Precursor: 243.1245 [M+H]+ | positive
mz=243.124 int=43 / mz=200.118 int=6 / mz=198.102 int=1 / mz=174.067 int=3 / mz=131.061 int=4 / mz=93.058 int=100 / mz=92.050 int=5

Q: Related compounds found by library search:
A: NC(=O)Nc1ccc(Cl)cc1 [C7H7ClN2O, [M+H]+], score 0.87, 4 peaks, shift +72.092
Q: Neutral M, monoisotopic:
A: 242.1168
Q: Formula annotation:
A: C13H14N4O
Q: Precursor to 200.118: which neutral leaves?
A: CHNO
Q: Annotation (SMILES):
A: CCCc1nc(C#N)c(NCc2cccnc2)o1
Q: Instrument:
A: Bruker timsTOF Pro 2
Q: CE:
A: 20 eV
Q: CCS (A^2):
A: 161.4
